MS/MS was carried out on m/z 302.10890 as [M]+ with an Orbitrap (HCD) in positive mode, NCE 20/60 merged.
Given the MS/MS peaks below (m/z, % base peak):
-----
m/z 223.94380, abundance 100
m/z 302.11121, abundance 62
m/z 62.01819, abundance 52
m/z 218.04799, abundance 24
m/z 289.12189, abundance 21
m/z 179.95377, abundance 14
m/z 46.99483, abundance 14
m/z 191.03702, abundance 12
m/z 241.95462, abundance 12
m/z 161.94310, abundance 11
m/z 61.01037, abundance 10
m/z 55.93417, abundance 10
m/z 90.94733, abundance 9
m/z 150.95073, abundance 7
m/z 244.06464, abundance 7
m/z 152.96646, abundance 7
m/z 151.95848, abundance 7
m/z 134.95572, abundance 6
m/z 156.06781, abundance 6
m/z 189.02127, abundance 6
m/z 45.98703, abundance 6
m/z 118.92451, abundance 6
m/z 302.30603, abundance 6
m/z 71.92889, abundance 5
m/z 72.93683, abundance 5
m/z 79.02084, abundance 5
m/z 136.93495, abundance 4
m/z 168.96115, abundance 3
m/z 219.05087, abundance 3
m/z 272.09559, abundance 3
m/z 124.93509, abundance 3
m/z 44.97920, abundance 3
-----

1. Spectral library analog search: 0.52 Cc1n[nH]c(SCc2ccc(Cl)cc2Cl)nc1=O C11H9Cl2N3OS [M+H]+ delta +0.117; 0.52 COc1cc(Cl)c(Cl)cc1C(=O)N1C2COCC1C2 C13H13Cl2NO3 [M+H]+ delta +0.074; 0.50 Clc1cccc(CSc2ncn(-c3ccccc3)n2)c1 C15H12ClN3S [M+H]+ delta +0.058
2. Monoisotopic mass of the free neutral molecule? 302.1089
3. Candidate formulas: C24H14 (-0.3 ppm), C8H20ClFN6OS (+0.9 ppm), C16H18N2O2S (+1.8 ppm), C15H23ClO2S (-4.2 ppm); 23 CHNOPSFCl formulas within 5 ppm
4. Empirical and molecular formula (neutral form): C16H18N2O2S
5. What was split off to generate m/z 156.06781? C6H10O2S
6. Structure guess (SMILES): s1cccc1CNC(=O)NCC1Cc2ccccc2CO1
